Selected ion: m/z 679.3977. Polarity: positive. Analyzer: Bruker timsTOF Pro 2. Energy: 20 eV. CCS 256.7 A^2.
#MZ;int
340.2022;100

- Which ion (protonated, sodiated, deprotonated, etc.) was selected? [2M+H]+
- Anyone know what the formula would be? C20H25N3O2
- Which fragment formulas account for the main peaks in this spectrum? 340.2022 C20H26N3O2+
- How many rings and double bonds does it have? 10
